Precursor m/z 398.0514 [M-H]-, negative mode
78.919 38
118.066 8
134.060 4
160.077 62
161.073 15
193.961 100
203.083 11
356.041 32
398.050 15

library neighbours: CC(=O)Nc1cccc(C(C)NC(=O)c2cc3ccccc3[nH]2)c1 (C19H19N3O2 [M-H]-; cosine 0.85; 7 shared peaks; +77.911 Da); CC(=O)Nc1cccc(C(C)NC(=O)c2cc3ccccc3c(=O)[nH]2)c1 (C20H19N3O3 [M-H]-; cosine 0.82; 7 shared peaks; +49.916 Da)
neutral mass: 399.0582
formula: C19H18BrN3O2
groups: amide, benzene ring, indole, aryl bromide
smiles: CC(=O)Nc1cccc(C(C)NC(=O)c2cc3cc(Br)ccc3[nH]2)c1
instrument: Bruker timsTOF Pro 2
collision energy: 40 eV
ccs: 191.5
